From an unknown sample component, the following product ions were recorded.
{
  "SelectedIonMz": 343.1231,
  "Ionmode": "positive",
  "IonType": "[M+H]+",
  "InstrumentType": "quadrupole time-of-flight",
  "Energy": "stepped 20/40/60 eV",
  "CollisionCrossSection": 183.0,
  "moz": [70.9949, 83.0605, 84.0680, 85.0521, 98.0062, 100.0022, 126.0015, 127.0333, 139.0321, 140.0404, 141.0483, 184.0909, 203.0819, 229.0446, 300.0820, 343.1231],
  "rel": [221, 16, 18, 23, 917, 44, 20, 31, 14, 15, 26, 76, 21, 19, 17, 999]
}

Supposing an [M+H]+ ion, M works out to 343.1231 - 1.0073 = 342.1158 Da.
Elemental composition C17H18N4O2S (+2.3 ppm, RDBE 11), picked from 79 formulas within 10 ppm.
Observed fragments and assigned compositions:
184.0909 C8H14N3S+, loss of C9H5NO2
127.0333 C5H7N2S+, loss of C12H12N2O2
98.0062 C4H4NS+, loss of C13H15N3O2
Substructures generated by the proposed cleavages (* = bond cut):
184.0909 *N1CCN(Cc2cscn2)CC1
98.0062 *Cc1cscn1
It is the C17H18N4O2S compound drawn as N#Cc1ccc(OCC(=O)N2CCN(Cc3cscn3)CC2)cc1.
